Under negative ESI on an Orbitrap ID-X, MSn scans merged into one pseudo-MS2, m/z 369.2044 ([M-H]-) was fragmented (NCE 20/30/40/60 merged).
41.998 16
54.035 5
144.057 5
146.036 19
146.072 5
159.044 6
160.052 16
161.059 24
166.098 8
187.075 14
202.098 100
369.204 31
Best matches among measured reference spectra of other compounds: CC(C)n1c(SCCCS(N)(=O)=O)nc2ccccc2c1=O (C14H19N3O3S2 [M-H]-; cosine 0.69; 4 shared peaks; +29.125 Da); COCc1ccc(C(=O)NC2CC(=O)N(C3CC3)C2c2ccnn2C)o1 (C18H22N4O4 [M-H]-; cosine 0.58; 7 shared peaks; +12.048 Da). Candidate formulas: C19H26N6O2 (-0.1 ppm), C21H29F3O2 (-0.8 ppm), C16H35FN2O2S2 (-2.0 ppm), C24H28F2O (+2.3 ppm), C13H32Cl2N8 (-2.8 ppm); 24 CHNOPSFCl formulas within 5 ppm. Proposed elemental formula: C19H26N6O2. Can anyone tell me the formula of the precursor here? C19H25N6O2-. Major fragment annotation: 202.098 C11H12N3O-, 166.098 C8H12N3O-, 161.059 C8H7N3O-, 160.052 C8H6N3O-, 159.044 C8H5N3O-, 146.036 C7H4N3O-, 54.035 C3H4N-, 41.998 CNO-. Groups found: amide, lactam, pyrazole. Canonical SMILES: Cc1nn(C)c(C)c1CC(=O)NC1CC(=O)N(C2CC2)C1c1ccnn1C.
